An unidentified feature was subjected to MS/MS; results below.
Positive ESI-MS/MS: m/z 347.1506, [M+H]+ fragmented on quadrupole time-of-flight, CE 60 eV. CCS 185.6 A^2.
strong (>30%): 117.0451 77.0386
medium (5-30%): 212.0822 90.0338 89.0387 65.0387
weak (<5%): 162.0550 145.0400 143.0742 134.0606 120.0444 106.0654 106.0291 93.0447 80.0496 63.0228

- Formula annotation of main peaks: 212.0822 C12H10N3O+, 90.0338 C6H4N+, 89.0387 C7H5+, 77.0386 C6H5+, 65.0387 C5H5+
- Are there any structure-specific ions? 77.0386 = phenyl
- Deduce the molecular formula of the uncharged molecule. C20H18N4O2
- List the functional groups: amide; benzene ring
- Give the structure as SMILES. O=C(c1nc(C2CC2)n(-c2ccccc2)n1)N1CCOc2ccccc21
